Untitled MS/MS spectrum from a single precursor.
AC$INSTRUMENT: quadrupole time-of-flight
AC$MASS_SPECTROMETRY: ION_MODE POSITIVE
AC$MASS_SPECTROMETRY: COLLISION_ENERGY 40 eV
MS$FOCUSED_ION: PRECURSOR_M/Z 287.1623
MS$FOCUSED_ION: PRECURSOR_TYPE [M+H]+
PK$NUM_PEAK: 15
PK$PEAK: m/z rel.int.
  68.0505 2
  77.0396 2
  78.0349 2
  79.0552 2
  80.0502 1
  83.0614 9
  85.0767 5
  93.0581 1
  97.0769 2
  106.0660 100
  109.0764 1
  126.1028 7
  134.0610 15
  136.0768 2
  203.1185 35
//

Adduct [M+H]+ -> M = 287.1623 - 1.0073 = 286.1550 Da
Note: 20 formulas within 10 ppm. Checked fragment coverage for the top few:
C11H19FN6O2 -1.1 ppm, 100%
C14H18N6O +2.8 ppm, 100%
C12H23N4O2P -2.9 ppm, 81%
C11H24F2N2O2S +8.3 ppm, 74%
C11H22N6OS -8.9 ppm, 100%
Result: C14H18N6O (+2.8 ppm, RDBE 9). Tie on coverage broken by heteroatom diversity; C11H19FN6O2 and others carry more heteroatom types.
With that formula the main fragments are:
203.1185 C12H15N2O+, loss of C2H4N4
134.0610 C8H8NO+, loss of C6H11N5
106.0660 C7H8N+, loss of C7H11N5O
85.0767 C4H9N2+, loss of C10H10N4O
83.0614 C4H7N2+, loss of C10H12N4O
Top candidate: 1-[(3R,4S)-3-amino-4-(1H-1,2,3-triazol-1-yl)pyrrolidin-1-yl]-3-(pyridin-4-yl)propan-1-one, C14H18N6O, SMILES c1(CCC(=O)N2CC(N)C(n3ccnn3)C2)ccncc1
